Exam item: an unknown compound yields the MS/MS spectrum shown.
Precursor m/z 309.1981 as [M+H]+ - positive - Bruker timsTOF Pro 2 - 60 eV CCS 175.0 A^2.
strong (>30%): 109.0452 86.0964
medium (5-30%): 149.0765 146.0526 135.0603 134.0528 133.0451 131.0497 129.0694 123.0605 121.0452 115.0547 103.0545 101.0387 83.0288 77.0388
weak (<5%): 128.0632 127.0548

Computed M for [M+H]+: 309.1981 - 1.0073 = 308.1908
10 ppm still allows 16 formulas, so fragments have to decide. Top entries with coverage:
C17H25FN2O2 +2.7 ppm, 99%
C17H28N2OS -4.6 ppm, 40%
C20H24N2O +6.4 ppm, 41%
C10H22F2N8O +7.7 ppm, 34%
m/z 109.0452 -> C7H6F+ (from C17H25FN2O2); no match within C20H24N2O.
The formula C17H25FN2O2 best accounts for the observed fragments, at +2.7 ppm and RDBE 6.
Key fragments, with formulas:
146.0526 C10H7F+, loss of C7H19N2O2
121.0452 C8H6F+, loss of C9H20N2O2
109.0452 C7H6F+, loss of C10H20N2O2; fluorobenzyl
103.0545 C8H7+, loss of C9H19FN2O2
86.0964 C5H12N+, loss of C12H14FNO2
The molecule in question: 2-(diethylamino)-N-[4-(3-fluorophenyl)oxan-4-yl]acetamide (C17H25FN2O2), SMILES O1CCC(NC(=O)CN(CC)CC)(c2cccc(F)c2)CC1.
